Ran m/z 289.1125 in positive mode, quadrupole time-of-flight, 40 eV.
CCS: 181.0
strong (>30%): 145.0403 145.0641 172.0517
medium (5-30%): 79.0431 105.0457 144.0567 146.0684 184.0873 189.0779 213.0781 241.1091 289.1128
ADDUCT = [M+H]+
NEUTRAL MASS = 288.1045
NEUTRAL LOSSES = CH4S (methanethiol) to 241.1091
FORMULA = C14H16N4OS
SMILES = C(=O)(NCC1(SC)CC1)c1cnn(-c2cccnc2)c1
NAME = N-{[1-(methylsulfanyl)cyclopropyl]methyl}-1-(pyridin-3-yl)-1H-pyrazole-4-carboxamide
